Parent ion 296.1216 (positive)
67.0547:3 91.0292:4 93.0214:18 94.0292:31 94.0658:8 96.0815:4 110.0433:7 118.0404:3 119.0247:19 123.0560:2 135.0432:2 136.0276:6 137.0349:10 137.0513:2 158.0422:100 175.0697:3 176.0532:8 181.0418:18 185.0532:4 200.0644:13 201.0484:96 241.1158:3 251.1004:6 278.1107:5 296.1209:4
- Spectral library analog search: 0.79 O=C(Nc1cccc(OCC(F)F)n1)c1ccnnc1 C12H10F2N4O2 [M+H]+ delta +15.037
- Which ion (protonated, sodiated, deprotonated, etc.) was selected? [M+H]+
- Candidate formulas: C14H15F2N3O2 (+3.7 ppm), C9H16ClF2N7 (+6.6 ppm), C10H22N3O3PS (+8.0 ppm), C19H15F2N (-9.9 ppm); 30 CHNOPSFCl formulas within 10 ppm
- Elemental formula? C14H15F2N3O2
- Main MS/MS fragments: 251.1004 C13H13F2N2O+; 201.0484 C8H7F2N2O2+; 181.0418 C8H6FN2O2+; 158.0422 C7H6F2NO+; 137.0349 C6H5N2O2+; 136.0276 C6H4N2O2+; 94.0292 C5H4NO+; 93.0214 C5H3NO+
- Substructures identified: amide; nitrile; pyridine
- Give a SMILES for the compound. N#CC1(C(=O)Nc2cccc(OCC(F)F)n2)CCCC1
- Instrument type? Bruker timsTOF Pro 2
- Energy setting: 40 eV
- Collision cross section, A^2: 170.2
